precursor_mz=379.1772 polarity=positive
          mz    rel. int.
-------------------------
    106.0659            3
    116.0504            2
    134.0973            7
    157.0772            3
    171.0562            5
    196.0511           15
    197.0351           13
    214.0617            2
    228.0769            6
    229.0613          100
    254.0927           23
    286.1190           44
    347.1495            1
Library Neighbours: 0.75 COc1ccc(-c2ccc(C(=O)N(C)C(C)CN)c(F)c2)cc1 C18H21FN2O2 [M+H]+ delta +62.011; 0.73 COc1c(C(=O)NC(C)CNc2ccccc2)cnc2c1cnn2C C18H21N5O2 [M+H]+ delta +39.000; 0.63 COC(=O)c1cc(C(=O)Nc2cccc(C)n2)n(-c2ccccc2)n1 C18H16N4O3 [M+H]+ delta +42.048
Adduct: [M+H]+
Neutral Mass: 378.1692
Candidate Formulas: C18H31FO3S2 (+0.2 ppm), C21H22N4O3 (+1.9 ppm), C18H26ClF3N2O (+3.6 ppm); 88 CHNOPSFCl formulas within 10 ppm
Formula: C21H22N4O3
Groups: ester; amide; methoxy; aniline nitrogen; benzene ring; pyrazole
Smiles: COC(=O)c1cc(C(=O)NC(C)CNc2ccccc2)n(-c2ccccc2)n1
Instrument: Bruker timsTOF Pro 2
Collision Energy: 40 eV
Ccs: 198.8
